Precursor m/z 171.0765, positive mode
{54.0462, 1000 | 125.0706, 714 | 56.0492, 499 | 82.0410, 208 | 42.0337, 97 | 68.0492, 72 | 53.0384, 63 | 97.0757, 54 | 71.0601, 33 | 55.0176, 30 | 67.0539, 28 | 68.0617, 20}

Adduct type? [M+H]+. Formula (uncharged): C7H10N2O3. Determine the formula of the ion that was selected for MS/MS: C7H11N2O3+. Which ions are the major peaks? 125.0706 C6H9N2O+, 82.0410 C5H6O+, 56.0492 C3H6N+, 54.0462 C4H6+, 42.0337 C2H4N+. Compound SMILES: CC1=NN(C)C(=O)C1CC(=O)O. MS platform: Orbitrap ID-X. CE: 60% (normalized).
